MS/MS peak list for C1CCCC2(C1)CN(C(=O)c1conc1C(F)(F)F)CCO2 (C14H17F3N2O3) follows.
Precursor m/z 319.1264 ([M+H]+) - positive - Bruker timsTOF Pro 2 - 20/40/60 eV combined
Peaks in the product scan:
	67.054|0.14 <C5H7+>
	68.995|0.08 <CF3+>
	77.038|0.02 <C6H5+>
	91.054|0.02 <C7H7+>
	93.070|0.08 <C7H9+>
	95.086|0.70 <C7H11+>
	115.995|0.03
	136.001|0.03 <C4HF3NO+>
	156.139|0.04 <C9H18NO+>
	163.996|0.29 <C5HF3NO2+>
	207.038|0.27 <C7H6F3N2O2+>
	208.025|0.15
	225.049|0.19 <C7H8F3N2O3+>
	237.048|0.10 <C8H8F3N2O3+>
	319.127|1.00 <C14H18F3N2O3+>
Ion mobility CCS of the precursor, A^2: 163.1
